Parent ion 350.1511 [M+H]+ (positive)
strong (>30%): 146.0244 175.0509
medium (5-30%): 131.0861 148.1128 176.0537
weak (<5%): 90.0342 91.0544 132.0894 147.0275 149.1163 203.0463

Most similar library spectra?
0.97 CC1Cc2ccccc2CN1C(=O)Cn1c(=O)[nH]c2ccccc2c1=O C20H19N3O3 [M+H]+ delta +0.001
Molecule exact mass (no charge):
349.1426
Candidate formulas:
C9H24FN5O6S (+2.0 ppm), C20H19N3O3 (+3.4 ppm), C12H20F5N3O3 (+3.8 ppm), C15H19F4N3O2 (+7.1 ppm), C17H20F5NO (-7.7 ppm); 62 CHNOPSFCl formulas within 10 ppm
What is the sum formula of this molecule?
C20H19N3O3
Fragment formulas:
175.0509 C9H7N2O2+; 146.0244 C8H4NO2+; 131.0861 C10H11+
Fingerprint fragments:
91.0544 = benzyl/tropylium
2D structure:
CC1c2ccccc2CCN1C(=O)Cn1c(=O)[nH]c2ccccc2c1=O
Instrument:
Bruker timsTOF Pro 2
Which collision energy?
40 eV
Collision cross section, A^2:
181.3
